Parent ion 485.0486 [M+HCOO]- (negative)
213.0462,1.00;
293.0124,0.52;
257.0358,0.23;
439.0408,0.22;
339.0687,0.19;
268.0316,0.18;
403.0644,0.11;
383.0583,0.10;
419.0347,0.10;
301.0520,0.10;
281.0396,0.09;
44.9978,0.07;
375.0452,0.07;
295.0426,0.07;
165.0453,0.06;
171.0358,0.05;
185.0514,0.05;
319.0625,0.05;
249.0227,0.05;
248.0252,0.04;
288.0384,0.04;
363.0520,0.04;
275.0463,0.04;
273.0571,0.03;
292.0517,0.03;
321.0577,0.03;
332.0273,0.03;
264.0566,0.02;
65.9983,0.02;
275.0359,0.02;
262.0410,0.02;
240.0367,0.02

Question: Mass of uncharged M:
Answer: 440.0499
Question: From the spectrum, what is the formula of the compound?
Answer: C18H12ClF3N4O4
Question: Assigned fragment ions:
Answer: 439.0408 C18H11ClF3N4O4-, 403.0644 C18H10F3N4O4-, 383.0583 C18H9F2N4O4-
Question: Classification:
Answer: Organoheterocyclic compounds > Quinolines and derivatives > Quinoline carboxylic acids
Question: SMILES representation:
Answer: Nc1nc(-n2cc(C(=O)O)c(=O)c3cc(F)c(N4CC(O)C4)c(Cl)c32)c(F)cc1F
Question: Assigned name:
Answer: Delafloxacin
Question: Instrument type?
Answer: Orbitrap ID-X, MSn scans merged into one pseudo-MS2
Question: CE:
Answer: merged NCE 15/20/40/60
